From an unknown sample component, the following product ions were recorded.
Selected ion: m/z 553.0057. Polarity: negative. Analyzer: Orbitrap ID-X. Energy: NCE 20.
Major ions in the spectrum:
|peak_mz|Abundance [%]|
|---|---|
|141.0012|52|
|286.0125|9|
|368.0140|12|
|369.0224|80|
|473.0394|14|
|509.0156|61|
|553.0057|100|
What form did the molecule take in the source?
[M-H]-
Neutral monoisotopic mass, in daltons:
554.0138
Parent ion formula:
C21H12ClF6N2O5S-
Product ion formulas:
509.0156 C20H12ClF6N2O3S-, 473.0394 C20H11F6N2O3S-, 141.0012 C6H5O2S-
What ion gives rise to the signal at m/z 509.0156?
C20H12ClF6N2O3S-
Observed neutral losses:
CO2 (carbon dioxide) to 509.0156
State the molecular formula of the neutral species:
C21H13ClF6N2O5S
RDBE:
13
Does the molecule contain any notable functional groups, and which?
carboxylic acid; aniline nitrogen; sulfonamide; benzene ring; pyridine; trifluoromethyl; aryl chloride
Tentative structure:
c1(C(F)(F)F)cnc(N(Cc2ccc(OC(F)(F)F)cc2)S(=O)(=O)c2ccc(C(=O)O)cc2)c(Cl)c1
